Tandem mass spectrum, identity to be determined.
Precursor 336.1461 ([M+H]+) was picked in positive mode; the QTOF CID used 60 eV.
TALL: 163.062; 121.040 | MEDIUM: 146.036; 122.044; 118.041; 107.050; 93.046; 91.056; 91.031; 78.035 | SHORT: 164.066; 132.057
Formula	C18H17N5O2
Smiles	O=C(NC1CCCOc2ccccc21)c1ccnc(-n2cncn2)c1
